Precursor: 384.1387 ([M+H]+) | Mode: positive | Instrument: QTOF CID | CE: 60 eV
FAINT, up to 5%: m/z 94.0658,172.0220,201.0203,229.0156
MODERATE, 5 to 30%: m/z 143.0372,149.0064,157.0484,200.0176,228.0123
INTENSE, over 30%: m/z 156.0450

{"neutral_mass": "383.1304", "precursor_ion": "C20H22N3O3S+", "fragments": "228.0123 C12H6NO2S+; 200.0176 C11H6NOS+", "formula": "C20H21N3O3S", "rdbe": "12", "groups": "amide; benzene ring; piperidine; furan; thiazole", "smiles": "c1cccc2cc(-c3nc(C(=O)N4CCC(C(=O)NCC)CC4)cs3)oc12"}
